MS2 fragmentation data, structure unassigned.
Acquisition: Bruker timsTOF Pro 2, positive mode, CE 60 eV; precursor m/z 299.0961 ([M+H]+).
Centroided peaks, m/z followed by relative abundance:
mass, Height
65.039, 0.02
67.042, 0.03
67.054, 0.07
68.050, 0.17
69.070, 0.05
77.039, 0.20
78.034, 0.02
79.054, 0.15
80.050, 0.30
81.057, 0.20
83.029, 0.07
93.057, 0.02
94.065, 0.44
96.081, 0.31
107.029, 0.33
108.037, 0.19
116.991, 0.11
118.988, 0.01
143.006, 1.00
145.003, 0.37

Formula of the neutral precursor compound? C14H16ClFN2O2
Which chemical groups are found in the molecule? alcohol, urea, benzene ring, pyrrolidine, aryl fluoride, aryl chloride
Write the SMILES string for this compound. O=C(NCc1ccc(Cl)cc1F)N1CC(O)C2(CC2)C1
